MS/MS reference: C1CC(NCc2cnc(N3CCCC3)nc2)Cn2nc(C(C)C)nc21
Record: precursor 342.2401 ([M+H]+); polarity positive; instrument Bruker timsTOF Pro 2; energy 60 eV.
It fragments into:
{"ms2": {"162.1032": [100, "C9H12N3+"], "134.0723": [33, "C7H8N3+"], "107.0611": [19, "C6H7N2+"], "135.0922": [8, "C8H11N2+"], "108.0560": [6, "C5H6N3+"], "133.0766": [6, "C8H9N2+"], "121.0636": [5, "C6H7N3+"], "120.0561": [4, "C6H6N3+"], "80.0503": 3, "138.1033": [3, "C7H12N3+"], "93.0450": [2, "C5H5N2+"], "161.0950": [2, "C9H11N3+"]}}
CCS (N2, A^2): 182.4
